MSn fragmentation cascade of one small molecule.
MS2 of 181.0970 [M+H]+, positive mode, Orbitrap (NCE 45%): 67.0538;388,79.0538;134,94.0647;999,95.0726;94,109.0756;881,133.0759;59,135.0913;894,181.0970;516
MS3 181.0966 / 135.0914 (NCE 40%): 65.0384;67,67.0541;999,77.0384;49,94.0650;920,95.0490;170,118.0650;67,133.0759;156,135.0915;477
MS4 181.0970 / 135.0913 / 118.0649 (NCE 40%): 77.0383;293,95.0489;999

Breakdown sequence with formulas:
C9H13N2O2+, minus CH2O2 gives C8H11N2+, minus H3N gives C8H8N+
Formula: C9H12N2O2
Smiles: Cc1nc2c([nH]1)CC(C(=O)O)CC2
